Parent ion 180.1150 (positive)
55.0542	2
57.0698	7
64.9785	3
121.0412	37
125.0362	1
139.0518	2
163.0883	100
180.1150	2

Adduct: [M+H]+
Candidate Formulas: C8H18ClNO (+0.2 ppm), C7H18NO2P (+1.2 ppm), C6H14FN3O2 (+4.0 ppm)
Formula: C7H18NO2P
Class: Organophosphorus compounds
Groups: primary amine
Smiles: CCCCP(=O)(O)CCCN
Instrument: Orbitrap ID-X
Collision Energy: NCE 30%
